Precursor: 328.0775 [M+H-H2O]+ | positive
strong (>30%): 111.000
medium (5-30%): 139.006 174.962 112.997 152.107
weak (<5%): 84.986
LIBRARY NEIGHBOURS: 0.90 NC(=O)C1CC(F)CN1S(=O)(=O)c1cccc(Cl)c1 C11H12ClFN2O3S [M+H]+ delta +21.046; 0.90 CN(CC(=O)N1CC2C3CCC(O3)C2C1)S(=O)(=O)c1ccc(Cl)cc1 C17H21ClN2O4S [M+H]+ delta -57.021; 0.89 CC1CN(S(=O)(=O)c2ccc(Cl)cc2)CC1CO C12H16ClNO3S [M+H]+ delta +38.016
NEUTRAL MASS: 345.0802
CANDIDATE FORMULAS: C15H20ClNO4S (+1.8 ppm), C11H10F3N7O3 (+3.1 ppm), C13H16FN3O5S (+3.8 ppm); 89 CHNOPSFCl formulas within 10 ppm
FORMULA: C15H20ClNO4S
FRAGMENTS: 174.962 C6H4ClO2S+; 152.107 C9H14NO+; 111.000 C6H4Cl+
SMILES: O=C(O)CCCC1CCCCN1S(=O)(=O)c1ccc(Cl)cc1
INSTRUMENT: Bruker timsTOF Pro 2
COLLISION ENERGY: 40 eV
CCS: 171.6
